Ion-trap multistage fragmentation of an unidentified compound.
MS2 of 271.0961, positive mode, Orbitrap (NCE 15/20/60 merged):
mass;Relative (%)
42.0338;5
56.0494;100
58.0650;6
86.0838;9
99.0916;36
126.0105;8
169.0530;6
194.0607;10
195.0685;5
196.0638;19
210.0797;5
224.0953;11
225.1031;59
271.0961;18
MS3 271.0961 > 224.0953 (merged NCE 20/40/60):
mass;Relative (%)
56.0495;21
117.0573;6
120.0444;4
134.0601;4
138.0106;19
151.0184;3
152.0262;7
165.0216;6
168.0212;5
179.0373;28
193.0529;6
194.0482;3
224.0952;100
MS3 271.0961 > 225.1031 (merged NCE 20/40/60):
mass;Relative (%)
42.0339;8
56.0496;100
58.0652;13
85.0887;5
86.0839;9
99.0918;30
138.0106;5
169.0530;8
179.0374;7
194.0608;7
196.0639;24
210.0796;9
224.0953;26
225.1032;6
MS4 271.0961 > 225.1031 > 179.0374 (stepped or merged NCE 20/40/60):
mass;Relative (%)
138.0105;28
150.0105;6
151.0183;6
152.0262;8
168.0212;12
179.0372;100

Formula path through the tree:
C11H16ClN4O2+ -(HNO2)-> C11H15ClN3+
C11H16ClN4O2+ -(NO2)-> C11H16ClN3+ -(C2H8N)-> C9H8ClN2+
{"adduct": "[M+H]+", "formula": "C11H15ClN4O2", "name": "Nitenpyram", "smiles": "CCN(Cc1ccc(Cl)nc1)C(=C[N+](=O)[O-])NC"}
